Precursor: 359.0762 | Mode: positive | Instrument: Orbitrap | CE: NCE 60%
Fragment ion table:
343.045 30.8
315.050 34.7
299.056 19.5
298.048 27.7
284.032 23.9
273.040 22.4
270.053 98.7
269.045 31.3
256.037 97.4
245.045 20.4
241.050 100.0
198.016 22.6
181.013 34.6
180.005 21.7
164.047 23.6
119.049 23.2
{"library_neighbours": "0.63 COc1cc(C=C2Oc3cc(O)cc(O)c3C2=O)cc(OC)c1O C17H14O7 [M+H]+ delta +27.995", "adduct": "[M+H]+", "candidate_formulas": "C18H14O8 (+0.2 ppm), C13H14F4O7 (+3.8 ppm), C11H11FN6O7 (+4.5 ppm), C19H16ClFN2S (-4.9 ppm); 73 CHNOPSFCl formulas within 5 ppm", "formula": "C18H14O8", "fragments": "315.050 C16H11O7+; 270.053 C15H10O5+; 269.045 C15H9O5+", "class": "Isoflavonoids", "name": "Dichotomitin", "smiles": "COc1cc(-c2coc3cc4c(c(O)c3c2=O)OCO4)cc(O)c1OC", "reported_from": "Iris potaninii, Iris domestica"}
